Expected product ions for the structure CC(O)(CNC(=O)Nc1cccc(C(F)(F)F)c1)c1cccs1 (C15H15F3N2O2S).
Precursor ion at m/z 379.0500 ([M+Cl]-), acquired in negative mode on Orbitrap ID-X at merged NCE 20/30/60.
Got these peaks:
m_z = np.array([41.998,70.029,82.996,98.024,160.037,174.956,182.027,343.073,379.050])
i = np.array([18,5,4,11,33,4,100,45,7])
